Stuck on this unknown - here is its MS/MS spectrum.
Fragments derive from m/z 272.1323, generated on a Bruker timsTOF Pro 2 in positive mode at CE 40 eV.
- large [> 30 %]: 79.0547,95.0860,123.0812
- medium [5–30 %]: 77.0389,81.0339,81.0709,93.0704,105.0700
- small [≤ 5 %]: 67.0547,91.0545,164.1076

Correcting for [M+H]+, the parent compound comes out at 272.1323 - 1.0073 = 271.1250 Da.
Entry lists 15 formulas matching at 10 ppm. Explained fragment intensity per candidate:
C11H15F2N5O +2.1 ppm, 100%
C13H21NO3S +3.0 ppm, 100%
C11H18FN5S -6.2 ppm, 100%
Product-ion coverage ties C13H21NO3S with C11H15F2N5O; formula assigned as C13H21NO3S (+3.0 ppm, RDBE 4).
Fragment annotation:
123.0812 C8H11O+, loss of C5H11NO2S
105.0700 C8H9+, loss of C5H13NO3S
95.0860 C7H11+, loss of C6H11NO3S
93.0704 C7H9+, loss of C6H13NO3S
91.0545 C7H7+, loss of C6H15NO3S
81.0709 C6H9+, loss of C7H13NO3S
81.0339 C5H5O+, loss of C8H17NO2S
79.0547 C6H7+, loss of C7H15NO3S
77.0389 C6H5+, loss of C7H17NO3S
These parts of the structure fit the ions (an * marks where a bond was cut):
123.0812 *C(=O)C1C2CCCCC21
95.0860 *C1C2CCCCC12
93.0704 *C1C2CCCCC12
81.0709 *C1CCCCC1*
Taken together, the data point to N-(1,1-dioxo-1lambda6-thian-3-yl)bicyclo[4.1.0]heptane-7-carboxamide (C13H21NO3S; O=C(NC1CCCS(=O)(=O)C1)C1C2CCCCC21).
